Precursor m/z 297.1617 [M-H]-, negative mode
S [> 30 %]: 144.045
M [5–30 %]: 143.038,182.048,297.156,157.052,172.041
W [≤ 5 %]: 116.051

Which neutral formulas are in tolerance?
C18H22N2O2 (+2.8 ppm), C17H27ClO2 (-3.3 ppm), C13H23ClN6 (+5.7 ppm), C15H26N2O2S (-8.5 ppm); 23 CHNOPSFCl formulas within 10 ppm
Chemical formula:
C18H22N2O2
Output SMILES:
C1CCCCCC1N(C)C(=O)c1cc2ccccc2[nH]c1=O
MS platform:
Bruker timsTOF Pro 2
CE:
40 eV
Collision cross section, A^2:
174.3
